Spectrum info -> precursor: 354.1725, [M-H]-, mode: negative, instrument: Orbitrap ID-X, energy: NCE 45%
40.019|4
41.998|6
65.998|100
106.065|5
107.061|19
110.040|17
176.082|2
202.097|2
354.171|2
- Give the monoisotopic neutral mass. 355.1808
- Top-ranked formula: C19H22FN5O
- Interpreted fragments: 110.040 C6H5FN-, 107.061 C6H7N2-, 106.065 C7H8N-, 65.998 C3NO-, 41.998 CNO-, 40.019 C2H2N-
- Notes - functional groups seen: lactam, aniline nitrogen, nitrile, guanidine, benzene ring, piperazine, aryl fluoride
- Candidate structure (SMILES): C1CN(c2ccccc2F)CCN1C1=NC2(CCCC2)C(C#N)C(=O)N1
